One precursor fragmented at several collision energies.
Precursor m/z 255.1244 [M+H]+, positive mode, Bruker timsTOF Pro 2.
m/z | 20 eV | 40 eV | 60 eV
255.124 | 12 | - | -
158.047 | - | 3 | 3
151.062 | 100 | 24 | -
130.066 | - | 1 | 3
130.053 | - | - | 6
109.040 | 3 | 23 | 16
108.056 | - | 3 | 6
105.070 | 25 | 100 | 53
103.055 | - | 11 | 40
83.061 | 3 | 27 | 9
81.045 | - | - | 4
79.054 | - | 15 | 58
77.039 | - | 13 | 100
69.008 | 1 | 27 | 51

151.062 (C6H7N4O+) dominates at low energy and 77.039 (C6H5+) at high energy.
1. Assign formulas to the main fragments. 151.062 C6H7N4O+; 105.070 C8H9+; 103.055 C8H7+; 83.061 C4H7N2+; 79.054 C6H7+; 77.039 C6H5+; 69.008 C2HN2O+
2. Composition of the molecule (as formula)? C14H14N4O
3. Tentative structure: Cc1ccc(Cc2noc(-c3ccnn3C)n2)cc1
4. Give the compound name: 5-(1-methyl-1H-pyrazol-5-yl)-3-[(4-methylphenyl)methyl]-1,2,4-oxadiazole
